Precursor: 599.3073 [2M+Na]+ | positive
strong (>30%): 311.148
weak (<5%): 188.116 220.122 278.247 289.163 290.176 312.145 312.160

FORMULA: C15H20N4O2
FRAGMENTS: 311.148 C15H20N4NaO2+
SMILES: CC(C)Cc1noc(Cn2cnc(C3CCC3)cc2=O)n1
NAME: 6-cyclobutyl-3-{[3-(2-methylpropyl)-1,2,4-oxadiazol-5-yl]methyl}-3,4-dihydropyrimidin-4-one
INSTRUMENT: Bruker timsTOF Pro 2
COLLISION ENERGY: 20 eV
CCS: 248.2
